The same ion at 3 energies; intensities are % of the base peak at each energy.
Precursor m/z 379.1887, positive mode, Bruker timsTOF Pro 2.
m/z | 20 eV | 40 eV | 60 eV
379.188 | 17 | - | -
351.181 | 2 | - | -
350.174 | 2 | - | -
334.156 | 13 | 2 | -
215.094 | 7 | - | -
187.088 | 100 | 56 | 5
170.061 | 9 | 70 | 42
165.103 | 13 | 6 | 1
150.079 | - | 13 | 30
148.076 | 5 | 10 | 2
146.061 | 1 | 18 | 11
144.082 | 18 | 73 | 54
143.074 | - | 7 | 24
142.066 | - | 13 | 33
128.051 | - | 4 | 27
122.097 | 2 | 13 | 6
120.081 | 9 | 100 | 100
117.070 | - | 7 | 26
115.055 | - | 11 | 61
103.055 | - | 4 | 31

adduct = [M+H]+
fragments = 165.103 C9H13N2O+, 146.061 C9H8NO+, 128.051 C9H6N+, 122.097 C8H12N+, 120.081 C8H10N+, 103.055 C8H7+
formula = C20H22N6O2
smiles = CC(NC(=O)c1cccc(N(C)C)c1)c1ccc(-n2cc(C(N)=O)nn2)cc1
